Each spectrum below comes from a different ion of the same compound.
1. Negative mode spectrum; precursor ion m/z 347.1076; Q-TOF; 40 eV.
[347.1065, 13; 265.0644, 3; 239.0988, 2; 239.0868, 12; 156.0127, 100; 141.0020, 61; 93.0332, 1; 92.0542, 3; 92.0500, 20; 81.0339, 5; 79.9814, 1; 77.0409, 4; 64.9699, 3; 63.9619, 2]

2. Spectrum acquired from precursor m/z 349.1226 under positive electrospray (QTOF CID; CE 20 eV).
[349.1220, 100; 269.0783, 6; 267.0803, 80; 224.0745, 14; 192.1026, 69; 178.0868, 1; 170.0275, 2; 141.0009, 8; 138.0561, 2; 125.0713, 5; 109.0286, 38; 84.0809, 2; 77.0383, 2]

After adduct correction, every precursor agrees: 348.1149 from 347.1076 as [M-H]-, 348.1153 from 349.1226 as [M+H]+.
1. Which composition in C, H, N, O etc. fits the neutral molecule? C17H20N2O4S
2. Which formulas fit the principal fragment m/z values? from the [M+H]+ precursor, 267.0803 C12H15N2O3S+; 224.0745 C11H14NO2S+; 192.1026 C11H14NO2+; 141.0009 C6H5O2S+; 109.0286 C6H5O2+
3. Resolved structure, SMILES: c1ccc(S(=O)(=O)NC2CCCN(C(=O)c3occc3C)C2)cc1
